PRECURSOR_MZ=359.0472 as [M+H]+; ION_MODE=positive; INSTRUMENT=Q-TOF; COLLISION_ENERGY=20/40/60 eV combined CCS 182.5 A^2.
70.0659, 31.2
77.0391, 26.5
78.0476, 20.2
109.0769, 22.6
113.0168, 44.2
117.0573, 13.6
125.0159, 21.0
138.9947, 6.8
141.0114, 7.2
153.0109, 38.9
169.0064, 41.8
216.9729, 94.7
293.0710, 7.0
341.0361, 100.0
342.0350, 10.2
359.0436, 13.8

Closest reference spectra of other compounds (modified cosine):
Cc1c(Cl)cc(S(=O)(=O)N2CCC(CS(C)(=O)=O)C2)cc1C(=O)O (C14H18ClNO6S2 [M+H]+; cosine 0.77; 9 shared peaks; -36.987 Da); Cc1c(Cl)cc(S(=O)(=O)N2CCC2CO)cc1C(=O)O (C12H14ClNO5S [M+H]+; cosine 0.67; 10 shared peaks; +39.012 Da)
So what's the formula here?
C14H15ClN2O5S
Main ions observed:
341.0361 C14H14ClN2O4S+, 216.9729 C8H6ClO3S+, 113.0168 C4H5N2S+
Structure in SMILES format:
c1(C)c(C(=O)O)cc(Cl)cc1S(=O)(=O)N1CC(=O)N(C2CC2)C1
Which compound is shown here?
5-chloro-3-[(3-cyclopropyl-4-oxoimidazolidin-1-yl)sulfonyl]-2-methylbenzoic acid
